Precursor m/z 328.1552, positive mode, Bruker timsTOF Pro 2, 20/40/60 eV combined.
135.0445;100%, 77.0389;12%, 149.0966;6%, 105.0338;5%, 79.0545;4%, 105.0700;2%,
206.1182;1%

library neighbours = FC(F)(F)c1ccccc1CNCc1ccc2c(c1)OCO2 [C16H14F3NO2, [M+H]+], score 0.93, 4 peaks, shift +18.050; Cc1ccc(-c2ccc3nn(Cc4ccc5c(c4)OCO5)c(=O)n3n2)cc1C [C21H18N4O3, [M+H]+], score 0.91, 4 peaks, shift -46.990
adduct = [M+H]+
formula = C19H21NO4
groups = amide; benzene ring
smiles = Cc1ccc(OC(C)C(=O)NCc2ccc3c(c2)OCO3)cc1C
name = N-[(1,3-dioxaindan-5-yl)methyl]-2-(3,4-dimethylphenoxy)propanamide
